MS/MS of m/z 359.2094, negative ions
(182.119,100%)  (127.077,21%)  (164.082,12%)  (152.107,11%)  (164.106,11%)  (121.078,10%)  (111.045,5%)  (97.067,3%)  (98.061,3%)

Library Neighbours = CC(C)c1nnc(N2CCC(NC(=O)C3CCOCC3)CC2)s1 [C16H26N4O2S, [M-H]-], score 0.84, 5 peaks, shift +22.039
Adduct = [M-H]-
Formula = C19H28N4O3
Rdbe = 8
Smiles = C1CC(C(=O)NC2CCN(C(=O)c3cc(C4CC4)nn3C)C2C)CCO1
Instrument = Bruker timsTOF Pro 2
Collision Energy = 40 eV
Ccs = 194.8
